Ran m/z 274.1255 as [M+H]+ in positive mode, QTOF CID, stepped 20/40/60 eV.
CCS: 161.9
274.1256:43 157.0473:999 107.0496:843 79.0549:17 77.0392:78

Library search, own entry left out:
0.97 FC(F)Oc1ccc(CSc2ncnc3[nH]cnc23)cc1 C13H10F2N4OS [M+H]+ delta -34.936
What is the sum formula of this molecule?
C13H17F2NO3
Major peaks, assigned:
157.0473 C8H7F2O+, 107.0496 C7H7O+
Precursor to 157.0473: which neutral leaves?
C5H11NO2
Translate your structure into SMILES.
C1OCC(O)C1N(C)Cc1ccc(OC(F)F)cc1
